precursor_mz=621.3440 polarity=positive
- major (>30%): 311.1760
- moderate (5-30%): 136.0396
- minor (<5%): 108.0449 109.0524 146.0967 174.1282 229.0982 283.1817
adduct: [2M+H]+
formula: C19H22N2O2
precursor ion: C38H45N4O4+
rdbe: 10
name: 4-(3,3-diethyl-2,3-dihydro-1H-indole-1-carbonyl)-1-methyl-1,2-dihydropyridin-2-one
smiles: CCC1(CC)CN(C(=O)c2ccn(C)c(=O)c2)c2ccccc21
instrument: Bruker timsTOF Pro 2
collision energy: 60 eV
ccs: 251.9
